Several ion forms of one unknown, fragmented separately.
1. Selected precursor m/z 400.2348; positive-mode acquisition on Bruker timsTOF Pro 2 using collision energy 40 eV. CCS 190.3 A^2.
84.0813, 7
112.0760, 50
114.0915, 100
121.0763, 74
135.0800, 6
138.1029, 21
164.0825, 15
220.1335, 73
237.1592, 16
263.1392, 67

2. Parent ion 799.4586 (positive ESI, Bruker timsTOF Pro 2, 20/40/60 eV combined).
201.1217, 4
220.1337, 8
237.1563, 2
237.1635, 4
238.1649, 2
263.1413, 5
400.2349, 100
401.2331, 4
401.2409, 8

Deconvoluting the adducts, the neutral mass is 399.2275 from 400.2348 as [M+H]+; 399.2257 from 799.4586 as [2M+H]+.
Formula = C21H29N5O3
Fragments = from the [2M+H]+ precursor, 400.2349 C21H30N5O3+; 220.1337 C13H18NO2+
Smiles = O=C(NCc1cccc(OCCN2CCOCC2)c1)NC1CCc2[nH]ncc2C1
